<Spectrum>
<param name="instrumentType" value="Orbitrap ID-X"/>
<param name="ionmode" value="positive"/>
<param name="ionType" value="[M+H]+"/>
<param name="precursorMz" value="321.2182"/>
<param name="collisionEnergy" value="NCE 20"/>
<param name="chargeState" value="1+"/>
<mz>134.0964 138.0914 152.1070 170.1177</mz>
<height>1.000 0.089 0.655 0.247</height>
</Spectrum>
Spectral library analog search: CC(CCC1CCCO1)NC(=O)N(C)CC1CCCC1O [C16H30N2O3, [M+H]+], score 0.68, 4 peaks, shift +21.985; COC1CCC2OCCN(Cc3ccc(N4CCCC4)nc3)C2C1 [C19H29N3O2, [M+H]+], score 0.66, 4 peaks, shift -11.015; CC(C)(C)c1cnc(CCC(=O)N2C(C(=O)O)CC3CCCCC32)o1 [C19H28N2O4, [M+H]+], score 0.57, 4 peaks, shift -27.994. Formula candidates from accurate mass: C11H28N8OS (+0.8 ppm), C17H33ClO3 (-2.8 ppm), C18H28N2O3 (+2.9 ppm), C16H30F2N2S (+3.6 ppm), C16H25FN6 (-4.8 ppm); 7 CHNOPSFCl formulas within 5 ppm. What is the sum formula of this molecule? C18H28N2O3. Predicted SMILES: COC(C1CCCN1)C(C)C(=O)NC(C)C(O)c1ccccc1. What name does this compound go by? Dap-NE.
